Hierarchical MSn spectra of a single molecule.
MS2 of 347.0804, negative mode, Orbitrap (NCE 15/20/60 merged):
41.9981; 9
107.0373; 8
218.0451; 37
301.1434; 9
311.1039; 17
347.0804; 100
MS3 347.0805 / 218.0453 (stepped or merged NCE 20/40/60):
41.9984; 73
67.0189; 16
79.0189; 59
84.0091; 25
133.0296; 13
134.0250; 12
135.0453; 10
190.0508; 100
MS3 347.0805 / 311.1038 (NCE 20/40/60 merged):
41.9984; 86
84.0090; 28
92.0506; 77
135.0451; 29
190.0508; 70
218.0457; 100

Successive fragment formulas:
C17H16ClN2O4-, minus C6H8ClN gives C11H8NO4-
C17H16ClN2O4-, minus ClH gives C17H15N2O4-
How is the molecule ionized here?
[M+Cl]-
Molecular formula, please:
C17H16N2O4
Structural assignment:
OC(CNC(=O)Nc1ccccc1)c1ccc(-c2ccco2)o1
